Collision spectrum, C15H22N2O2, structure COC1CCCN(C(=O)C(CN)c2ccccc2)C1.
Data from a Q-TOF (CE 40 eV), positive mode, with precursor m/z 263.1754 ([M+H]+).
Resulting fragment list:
70.0662 8
82.0661 8
84.0817 100
91.0547 25
116.1074 24
142.0871 9
184.1124 11
216.1392 17
